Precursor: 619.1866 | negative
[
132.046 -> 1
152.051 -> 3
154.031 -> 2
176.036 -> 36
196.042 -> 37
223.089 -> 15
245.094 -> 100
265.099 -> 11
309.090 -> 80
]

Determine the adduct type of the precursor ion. [2M-H]-. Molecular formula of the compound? C14H15FN2O5. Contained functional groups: carboxylic acid, amide, benzene ring, morpholine, aryl fluoride. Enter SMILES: CC(=O)Nc1cc(C(=O)N2CCOCC2C(=O)O)ccc1F. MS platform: Bruker timsTOF Pro 2. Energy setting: 40 eV. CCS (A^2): 233.2.
